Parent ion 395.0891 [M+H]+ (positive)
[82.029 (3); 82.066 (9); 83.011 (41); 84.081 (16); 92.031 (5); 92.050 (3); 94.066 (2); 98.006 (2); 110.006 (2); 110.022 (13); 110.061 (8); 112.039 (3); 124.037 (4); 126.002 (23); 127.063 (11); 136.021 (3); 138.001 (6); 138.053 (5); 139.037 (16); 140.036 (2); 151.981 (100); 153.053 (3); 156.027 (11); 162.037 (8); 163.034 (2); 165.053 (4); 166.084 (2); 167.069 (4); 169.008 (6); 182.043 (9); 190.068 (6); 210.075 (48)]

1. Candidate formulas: C15H17F3N2O5S (+2.0 ppm), C13H28ClO5PS2 (+3.5 ppm), C22H19O3PS (+6.5 ppm), C10H13ClF6N8 (-9.6 ppm); 211 CHNOPSFCl formulas within 10 ppm
2. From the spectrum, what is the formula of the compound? C15H17F3N2O5S
3. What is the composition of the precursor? C15H18F3N2O5S+
4. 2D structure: COC(=O)c1sccc1NC(=O)C1CCN(C(=O)OCC(F)(F)F)CC1
5. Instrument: Bruker timsTOF Pro 2
6. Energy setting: 60 eV
7. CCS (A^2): 182.1
